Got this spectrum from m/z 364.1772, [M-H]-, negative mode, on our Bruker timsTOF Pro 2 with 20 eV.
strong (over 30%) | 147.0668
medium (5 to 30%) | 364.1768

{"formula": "C20H23N5O2", "smiles": "COc1cccc(CC2CCCN2C(=O)Nc2ccc3nc(C)nn3c2)c1"}
